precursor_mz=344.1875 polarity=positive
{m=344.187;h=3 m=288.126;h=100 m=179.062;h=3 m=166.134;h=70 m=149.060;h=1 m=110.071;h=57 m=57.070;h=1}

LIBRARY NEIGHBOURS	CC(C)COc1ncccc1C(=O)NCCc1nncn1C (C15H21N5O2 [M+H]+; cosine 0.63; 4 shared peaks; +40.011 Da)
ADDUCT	[M+H]+
CANDIDATE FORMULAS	C18H30FNS2 (-0.4 ppm), C18H22FN5O (-1.8 ppm), C17H26FNO5 (+2.1 ppm), C15H28F3NO2S (+2.7 ppm); 18 CHNOPSFCl formulas within 5 ppm
FORMULA	C18H22FN5O
PRECURSOR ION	C18H23FN5O+
NEUTRAL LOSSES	C4H8 (butene) to 288.126
SMILES	Cc1cc(-c2noc(C(C)Nc3cnn(C(C)(C)C)c3)n2)ccc1F
INSTRUMENT	Orbitrap ID-X
COLLISION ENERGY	NCE 20
